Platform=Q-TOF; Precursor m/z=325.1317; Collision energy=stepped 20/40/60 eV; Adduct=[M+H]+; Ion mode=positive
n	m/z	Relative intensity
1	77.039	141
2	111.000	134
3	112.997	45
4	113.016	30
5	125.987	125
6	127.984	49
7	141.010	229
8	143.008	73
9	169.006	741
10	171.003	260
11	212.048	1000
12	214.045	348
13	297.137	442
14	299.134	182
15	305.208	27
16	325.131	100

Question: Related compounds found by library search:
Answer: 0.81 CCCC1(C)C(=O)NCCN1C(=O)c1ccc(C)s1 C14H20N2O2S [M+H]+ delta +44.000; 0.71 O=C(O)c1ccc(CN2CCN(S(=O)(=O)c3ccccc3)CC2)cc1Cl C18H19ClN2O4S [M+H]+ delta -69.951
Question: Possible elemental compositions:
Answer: C16H21ClN2O3 (+1.1 ppm), C14H18ClFN6 (-6.6 ppm), C15H18F2N4S (+7.4 ppm), C14H20ClF3N2O (+8.6 ppm), C11H18F6N2O2 (-8.7 ppm); 48 CHNOPSFCl formulas within 10 ppm
Question: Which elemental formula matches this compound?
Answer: C16H21ClN2O3
Question: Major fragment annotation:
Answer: 297.137 C15H22ClN2O2+, 212.048 C10H11ClNO2+, 169.006 C8H6ClO2+, 141.010 C7H6ClO+, 77.039 C6H5+
Question: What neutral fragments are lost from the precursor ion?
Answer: CO (carbon monoxide) to 297.137
Question: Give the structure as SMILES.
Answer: c1(Cl)ccc(C(=O)N2CCNC(=O)C2CC(C)C)cc1OC
